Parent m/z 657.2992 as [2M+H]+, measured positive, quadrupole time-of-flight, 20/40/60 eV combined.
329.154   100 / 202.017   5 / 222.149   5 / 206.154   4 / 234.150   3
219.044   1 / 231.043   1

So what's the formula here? C15H24N2O4S. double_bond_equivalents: 5. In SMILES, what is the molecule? CC1CCCC(C)N(C(=O)c2ccc(CNS(C)(=O)=O)o2)C1.
